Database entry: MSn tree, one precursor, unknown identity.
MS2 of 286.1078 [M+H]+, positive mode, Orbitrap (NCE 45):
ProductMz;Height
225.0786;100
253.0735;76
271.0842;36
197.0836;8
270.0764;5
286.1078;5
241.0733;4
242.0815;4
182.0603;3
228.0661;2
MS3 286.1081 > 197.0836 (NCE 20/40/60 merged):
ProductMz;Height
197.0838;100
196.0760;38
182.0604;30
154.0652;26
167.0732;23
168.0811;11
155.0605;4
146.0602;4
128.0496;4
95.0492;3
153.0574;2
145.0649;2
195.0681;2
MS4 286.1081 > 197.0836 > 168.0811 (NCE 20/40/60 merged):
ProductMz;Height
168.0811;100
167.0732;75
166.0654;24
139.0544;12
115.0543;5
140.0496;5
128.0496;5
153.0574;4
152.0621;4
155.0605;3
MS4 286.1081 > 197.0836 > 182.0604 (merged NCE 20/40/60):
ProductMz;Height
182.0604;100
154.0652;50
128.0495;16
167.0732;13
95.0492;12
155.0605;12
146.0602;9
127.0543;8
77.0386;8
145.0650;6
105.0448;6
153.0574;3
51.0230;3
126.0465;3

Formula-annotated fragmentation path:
C16H16NO4+ -(C3H5O3)-> C13H11NO+ -(CHO)-> C12H10N+
C16H16NO4+ -(C3H5O3)-> C13H11NO+ -(CH3)-> C12H8NO+
formula: C16H15NO4
class: Quinolines and derivatives / Benzoquinolines
smiles: COc1c(O)c(OC)cc2c1c(=O)c1ccccc1n2C
name: 1,3-dimethoxy-2-hydroxy-10-methyl-9(10h)-acridinone
